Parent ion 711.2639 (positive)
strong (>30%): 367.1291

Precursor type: [2M+Na]+. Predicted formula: C18H20N2O5. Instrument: Bruker timsTOF Pro 2. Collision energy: 20 eV. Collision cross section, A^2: 252.0.
